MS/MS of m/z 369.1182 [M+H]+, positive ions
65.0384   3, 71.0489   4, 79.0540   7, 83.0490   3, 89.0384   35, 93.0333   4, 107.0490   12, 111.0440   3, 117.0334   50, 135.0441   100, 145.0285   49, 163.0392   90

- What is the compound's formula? C17H20O9
- Anything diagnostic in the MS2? 163.0392 = caffeoyl acylium
- Metabolite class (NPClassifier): Shikimates and Phenylpropanoids > Phenylpropanoids (C6-C3)
- What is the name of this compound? Methyl chlorogenate
- SMILES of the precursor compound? COC(=O)C1(O)CC(O)C(O)C(OC(=O)C=Cc2ccc(O)c(O)c2)C1
- Taxa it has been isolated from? Sinoadina racemosa, Chimarrhis turbinata, Centaurea bracteata, Viburnum dilatatum and others
- MS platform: Orbitrap ID-X
- Energy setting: NCE 60
